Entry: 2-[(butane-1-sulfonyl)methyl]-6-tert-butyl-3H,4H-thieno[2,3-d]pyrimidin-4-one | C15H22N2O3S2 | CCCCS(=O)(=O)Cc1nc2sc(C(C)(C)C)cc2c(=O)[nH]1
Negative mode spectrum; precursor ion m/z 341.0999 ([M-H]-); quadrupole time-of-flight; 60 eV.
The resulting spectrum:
m/e = 150.002, 164.017, 165.025, 180.049, 191.028, 205.044, 221.075, 261.106
RA = 6, 15, 24, 32, 2, 100, 6, 2
Ion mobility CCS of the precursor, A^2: 194.9
